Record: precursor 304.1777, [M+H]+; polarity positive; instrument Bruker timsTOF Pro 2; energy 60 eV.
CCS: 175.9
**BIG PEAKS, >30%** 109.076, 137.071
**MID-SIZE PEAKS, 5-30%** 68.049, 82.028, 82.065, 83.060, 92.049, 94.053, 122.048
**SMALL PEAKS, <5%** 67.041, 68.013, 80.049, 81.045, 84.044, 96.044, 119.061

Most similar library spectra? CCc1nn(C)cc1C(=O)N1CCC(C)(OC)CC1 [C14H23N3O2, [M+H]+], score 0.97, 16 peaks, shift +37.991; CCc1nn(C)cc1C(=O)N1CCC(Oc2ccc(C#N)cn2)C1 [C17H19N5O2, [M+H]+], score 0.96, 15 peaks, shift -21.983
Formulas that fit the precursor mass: C10H24F3N5S (-0.1 ppm), C13H26N3O3P (-2.5 ppm), C15H21N5O2 (+3.0 ppm), C12H22F5N3 (-9.8 ppm); 15 CHNOPSFCl formulas within 10 ppm
Formula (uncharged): C15H21N5O2
Interpreted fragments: 137.071 C7H9N2O+, 109.076 C6H9N2+, 94.053 C5H6N2+, 92.049 C6H6N+, 82.028 C4H4NO+
Functional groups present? amide, pyrazole
Proposed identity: 3-ethyl-1-methyl-N-[(2R,3S)-2-(1-methyl-1H-pyrazol-4-yl)oxolan-3-yl]-1H-pyrazole-4-carboxamide
What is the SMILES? c1c(C(=O)NC2CCOC2c2cnn(C)c2)c(CC)nn1C
